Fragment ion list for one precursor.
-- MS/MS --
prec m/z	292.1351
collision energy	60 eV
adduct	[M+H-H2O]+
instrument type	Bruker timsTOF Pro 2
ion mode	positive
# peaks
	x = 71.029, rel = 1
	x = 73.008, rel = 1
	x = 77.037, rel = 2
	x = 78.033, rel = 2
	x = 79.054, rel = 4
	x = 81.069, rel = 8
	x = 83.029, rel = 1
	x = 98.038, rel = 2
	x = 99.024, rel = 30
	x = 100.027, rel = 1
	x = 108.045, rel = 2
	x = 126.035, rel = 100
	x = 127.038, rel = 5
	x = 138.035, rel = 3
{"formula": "C16H20FNO4", "name": "3-[(4-ethoxy-2-fluorophenyl)carbamoyl]cyclohexane-1-carboxylic acid", "smiles": "CCOc1ccc(NC(=O)C2CCCC(C(=O)O)C2)c(F)c1"}
